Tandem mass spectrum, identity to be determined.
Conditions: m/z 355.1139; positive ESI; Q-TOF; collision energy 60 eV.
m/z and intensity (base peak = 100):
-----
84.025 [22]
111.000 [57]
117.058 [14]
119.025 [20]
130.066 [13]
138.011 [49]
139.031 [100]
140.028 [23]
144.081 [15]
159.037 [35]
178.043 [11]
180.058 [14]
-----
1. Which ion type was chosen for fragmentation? [M+H]+
2. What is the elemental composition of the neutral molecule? C16H17ClF2N4O
3. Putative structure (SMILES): O=C(NC1CCN(c2ccc(Cl)cc2)C1)c1ccnn1CC(F)F
4. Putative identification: N-[1-(4-chlorophenyl)pyrrolidin-3-yl]-1-(2,2-difluoroethyl)-1H-pyrazole-5-carboxamide
